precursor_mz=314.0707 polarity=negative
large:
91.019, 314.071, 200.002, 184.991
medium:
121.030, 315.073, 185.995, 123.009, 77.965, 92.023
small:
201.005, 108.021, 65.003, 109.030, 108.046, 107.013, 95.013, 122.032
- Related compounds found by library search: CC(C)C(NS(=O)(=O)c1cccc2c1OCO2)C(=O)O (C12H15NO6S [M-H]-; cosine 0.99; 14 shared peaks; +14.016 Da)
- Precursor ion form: [M-H]-
- Molecular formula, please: C13H17NO6S
- Major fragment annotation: 200.002 C7H6NO4S-; 184.991 C7H5O4S-; 121.030 C7H5O2-; 91.019 C6H3O-; 77.965 NO2S-
- Connectivity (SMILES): CC(C)CC(NS(=O)(=O)c1cccc2c1OCO2)C(=O)O
- Instrument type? Bruker timsTOF Pro 2
- Energy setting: 20/40/60 eV combined
- Collision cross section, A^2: 165.8
